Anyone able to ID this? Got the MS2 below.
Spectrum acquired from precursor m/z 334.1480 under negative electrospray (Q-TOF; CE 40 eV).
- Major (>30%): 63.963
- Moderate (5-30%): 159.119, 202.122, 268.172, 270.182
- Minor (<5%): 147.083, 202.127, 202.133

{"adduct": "[M-H]-", "formula": "C18H25NO3S", "smiles": "CC(C)c1ccc(C2CC2C(=O)NCC2CCS(=O)(=O)C2)cc1"}
